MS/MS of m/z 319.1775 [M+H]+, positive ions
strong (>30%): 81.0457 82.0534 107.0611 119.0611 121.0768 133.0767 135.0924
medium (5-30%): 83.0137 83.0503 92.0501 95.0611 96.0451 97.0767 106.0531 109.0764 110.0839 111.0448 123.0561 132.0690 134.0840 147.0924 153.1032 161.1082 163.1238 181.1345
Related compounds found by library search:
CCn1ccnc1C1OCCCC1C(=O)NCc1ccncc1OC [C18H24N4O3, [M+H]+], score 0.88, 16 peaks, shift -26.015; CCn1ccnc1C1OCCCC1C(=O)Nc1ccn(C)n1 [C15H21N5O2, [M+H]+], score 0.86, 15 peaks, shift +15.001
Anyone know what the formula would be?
C16H22N4O3
Ion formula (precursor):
C16H23N4O3+
DBE:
8
What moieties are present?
amide; imidazole
Which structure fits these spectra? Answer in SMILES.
CCn1ccnc1C1OCCCC1C(=O)NCc1ncoc1C
What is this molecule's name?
(2R,3R)-2-(1-ethyl-1H-imidazol-2-yl)-N-[(5-methyl-1,3-oxazol-4-yl)methyl]oxane-3-carboxamide
Which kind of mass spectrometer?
Bruker timsTOF Pro 2
Collision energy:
60 eV
CCS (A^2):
171.3
